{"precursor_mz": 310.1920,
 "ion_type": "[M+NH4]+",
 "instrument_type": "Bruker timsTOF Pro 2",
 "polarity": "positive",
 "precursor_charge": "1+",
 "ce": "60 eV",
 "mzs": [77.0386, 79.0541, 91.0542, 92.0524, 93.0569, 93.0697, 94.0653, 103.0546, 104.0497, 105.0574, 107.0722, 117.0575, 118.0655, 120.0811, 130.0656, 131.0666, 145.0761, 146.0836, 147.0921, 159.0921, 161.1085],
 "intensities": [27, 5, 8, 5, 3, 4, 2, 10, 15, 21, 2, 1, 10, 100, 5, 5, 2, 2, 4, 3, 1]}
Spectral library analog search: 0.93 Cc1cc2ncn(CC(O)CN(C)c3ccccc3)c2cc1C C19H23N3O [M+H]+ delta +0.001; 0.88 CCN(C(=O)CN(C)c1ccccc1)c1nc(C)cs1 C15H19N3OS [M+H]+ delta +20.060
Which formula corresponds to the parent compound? C16H21FN2O2
What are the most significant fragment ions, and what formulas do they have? 120.0811 C8H10N+, 105.0574 C7H7N+, 77.0386 C6H5+
Predicted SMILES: N1CCCC(C(=O)N2CCOC(c3ccccc3F)C2)C1
